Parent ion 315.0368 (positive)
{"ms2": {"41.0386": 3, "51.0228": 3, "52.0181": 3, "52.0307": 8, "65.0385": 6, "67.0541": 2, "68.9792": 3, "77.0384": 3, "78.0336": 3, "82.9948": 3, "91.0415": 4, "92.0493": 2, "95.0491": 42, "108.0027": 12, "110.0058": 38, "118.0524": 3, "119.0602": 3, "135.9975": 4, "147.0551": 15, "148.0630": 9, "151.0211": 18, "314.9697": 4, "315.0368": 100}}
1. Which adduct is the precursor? [M+H]+
2. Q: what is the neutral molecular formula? C14H10N4OS2
3. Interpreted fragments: 95.0491 C6H7O+; 65.0385 C5H5+
4. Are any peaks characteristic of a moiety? 77.0384 = phenyl
5. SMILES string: COc1cccc(-c2nn3c(-c4cccs4)nnc3s2)c1
6. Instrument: Orbitrap ID-X, MSn scans merged into one pseudo-MS2
7. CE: NCE 20/40/45/60 merged
